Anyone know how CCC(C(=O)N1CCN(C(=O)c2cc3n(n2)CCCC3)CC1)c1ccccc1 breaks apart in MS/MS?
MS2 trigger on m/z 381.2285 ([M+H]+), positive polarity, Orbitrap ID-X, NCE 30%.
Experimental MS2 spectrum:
381.2277 Th / 7 [C22H29N4O2+], 235.1551 Th / 100 [C12H19N4O+], 192.1129 Th / 4 [C10H14N3O+], 167.0813 Th / 20, 149.0708 Th / 19 [C8H9N2O+], 119.0853 Th / 10 [C9H11+], 91.0540 Th / 5 [C7H7+]
